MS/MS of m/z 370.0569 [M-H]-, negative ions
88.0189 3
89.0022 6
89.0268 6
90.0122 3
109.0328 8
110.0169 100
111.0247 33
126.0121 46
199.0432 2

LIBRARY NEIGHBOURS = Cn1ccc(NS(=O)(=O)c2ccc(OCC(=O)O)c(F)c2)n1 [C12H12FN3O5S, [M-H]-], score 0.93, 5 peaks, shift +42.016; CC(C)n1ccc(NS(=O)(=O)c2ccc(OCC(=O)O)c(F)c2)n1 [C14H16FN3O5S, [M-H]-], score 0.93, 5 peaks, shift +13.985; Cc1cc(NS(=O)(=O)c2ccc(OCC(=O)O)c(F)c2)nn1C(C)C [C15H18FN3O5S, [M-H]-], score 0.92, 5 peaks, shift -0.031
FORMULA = C16H15F2NO5S
SMILES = O=C(O)CCCOc1ccc(S(=O)(=O)Nc2ccccc2F)cc1F
INSTRUMENT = Bruker timsTOF Pro 2
COLLISION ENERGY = 60 eV
CCS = 250.2
